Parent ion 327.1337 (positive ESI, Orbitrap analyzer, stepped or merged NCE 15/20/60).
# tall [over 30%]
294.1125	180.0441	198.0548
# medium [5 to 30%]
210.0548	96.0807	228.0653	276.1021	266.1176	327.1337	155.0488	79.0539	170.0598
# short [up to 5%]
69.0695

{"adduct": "[M+H]+", "formula": "C18H18N2O4", "class": "Isoquinolines and derivatives / Isoquinolones and derivatives", "name": "scriptaid", "smiles": "O=C(CCCCCN1C(=O)c2cccc3cccc(c23)C1=O)NO"}
